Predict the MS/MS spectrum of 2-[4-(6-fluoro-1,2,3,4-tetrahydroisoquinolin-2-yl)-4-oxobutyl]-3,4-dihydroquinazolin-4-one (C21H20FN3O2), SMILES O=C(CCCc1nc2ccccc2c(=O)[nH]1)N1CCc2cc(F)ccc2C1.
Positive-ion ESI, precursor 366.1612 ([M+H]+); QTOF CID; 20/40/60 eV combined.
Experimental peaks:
MZ | 120.0453 | 144.0453 | 144.0816 | 152.0880 | 161.0720 | 170.0609 | 173.0721 | 187.0876 | 206.0983 | 215.0826 | 366.1628
norm. int. | 3 | 3 | 2 | 17 | 5 | 2 | 16 | 100 | 4 | 95 | 81
ion | - | - | - | C9H11FN+ | - | - | - | - | C12H13FNO+ | C12H11N2O2+ | C21H21FN3O2+
